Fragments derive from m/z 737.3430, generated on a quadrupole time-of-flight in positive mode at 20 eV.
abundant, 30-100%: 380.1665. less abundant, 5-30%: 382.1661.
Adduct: [2M+Na]+
Formula: C21H27NO2S
